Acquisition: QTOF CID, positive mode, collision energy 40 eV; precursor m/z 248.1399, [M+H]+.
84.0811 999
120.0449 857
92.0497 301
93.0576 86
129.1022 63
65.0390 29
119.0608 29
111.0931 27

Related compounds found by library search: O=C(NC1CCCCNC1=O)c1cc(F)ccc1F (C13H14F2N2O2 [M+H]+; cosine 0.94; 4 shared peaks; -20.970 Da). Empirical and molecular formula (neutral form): C13H17N3O2. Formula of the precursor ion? C13H18N3O2+. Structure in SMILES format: O=C(Cc1cccnc1)NC1CCCCNC1=O. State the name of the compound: N-(2-oxoazepan-3-yl)-2-(pyridin-3-yl)acetamide.
